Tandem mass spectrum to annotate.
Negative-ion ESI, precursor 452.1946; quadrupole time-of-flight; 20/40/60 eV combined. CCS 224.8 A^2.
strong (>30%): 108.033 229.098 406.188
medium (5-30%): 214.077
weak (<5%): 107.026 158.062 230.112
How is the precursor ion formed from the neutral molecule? [M+HCOO]-. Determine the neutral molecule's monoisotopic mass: 407.1957. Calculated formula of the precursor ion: C23H26N5O5-. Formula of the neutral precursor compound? C22H25N5O3. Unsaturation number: 13. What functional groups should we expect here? methoxy, urea, benzene ring, pyridine. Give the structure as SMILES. COc1cc(C)ccc1Oc1ccc(NC(=O)NCc2cccnc2N(C)C)cn1.
